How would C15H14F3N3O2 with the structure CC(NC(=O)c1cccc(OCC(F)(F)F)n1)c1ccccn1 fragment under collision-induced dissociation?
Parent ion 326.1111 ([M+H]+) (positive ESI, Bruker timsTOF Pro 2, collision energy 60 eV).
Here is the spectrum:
	77.0392 = 57
	78.0345 = 472
	79.0545 = 23
	93.0215 = 425
	106.0658 = 999
	176.0323 = 174
